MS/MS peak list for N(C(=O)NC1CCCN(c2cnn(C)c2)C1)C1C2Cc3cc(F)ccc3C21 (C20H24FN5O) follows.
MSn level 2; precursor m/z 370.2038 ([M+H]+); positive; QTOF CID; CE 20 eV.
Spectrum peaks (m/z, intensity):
164.119	424
181.145	600
207.125	399	C10H15N4O+
370.204	999	C20H25FN5O+
